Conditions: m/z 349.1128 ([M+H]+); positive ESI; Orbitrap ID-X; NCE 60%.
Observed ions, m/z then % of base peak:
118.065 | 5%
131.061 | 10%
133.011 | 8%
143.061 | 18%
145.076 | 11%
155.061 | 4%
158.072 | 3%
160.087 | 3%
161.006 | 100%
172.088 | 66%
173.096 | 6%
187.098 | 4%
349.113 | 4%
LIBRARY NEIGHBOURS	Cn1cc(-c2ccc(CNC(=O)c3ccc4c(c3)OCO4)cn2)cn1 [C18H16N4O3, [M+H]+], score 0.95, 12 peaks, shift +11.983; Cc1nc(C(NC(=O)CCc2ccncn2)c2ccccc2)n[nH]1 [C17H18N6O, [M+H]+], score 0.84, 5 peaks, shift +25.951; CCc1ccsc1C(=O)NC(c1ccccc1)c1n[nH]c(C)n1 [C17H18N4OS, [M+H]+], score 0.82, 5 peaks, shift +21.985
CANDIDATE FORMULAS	C14H20O10 (-0.4 ppm), C17H23Cl2FO2 (-1.1 ppm), C19H16N4OS (+3.0 ppm), C9H14F2N10OS (+4.1 ppm); 48 CHNOPSFCl formulas within 5 ppm
FORMULA	C19H16N4OS
FRAGMENTS	172.088 C10H10N3+, 161.006 C9H5OS+, 155.061 C10H7N2+, 143.061 C9H7N2+, 133.011 C8H5S+
SMILES	C(NC(=O)c1cc2ccccc2s1)c1ccc(-c2cnn(C)c2)nc1
